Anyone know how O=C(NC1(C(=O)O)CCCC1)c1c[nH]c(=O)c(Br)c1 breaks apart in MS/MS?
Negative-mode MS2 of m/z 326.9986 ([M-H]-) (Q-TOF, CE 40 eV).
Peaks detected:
78.919   100 (Br-) | 111.046   6 (C6H7O2-) | 128.073   60 (C6H10NO2-) | 171.940   52 | 203.085   4 (C11H11N2O2-) | 214.947   24 (C6H4BrN2O2-) | 264.998   5
